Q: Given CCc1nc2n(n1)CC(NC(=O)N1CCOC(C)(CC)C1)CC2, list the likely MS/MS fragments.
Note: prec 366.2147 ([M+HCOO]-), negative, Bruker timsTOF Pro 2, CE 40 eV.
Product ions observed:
mz,intensity,formula
71.0499,30,C4H7O-
98.0983,34,C6H12N-
148.0888,13,C8H10N3-
191.0940,100,C9H11N4O-
320.2106,36,C16H26N5O2-
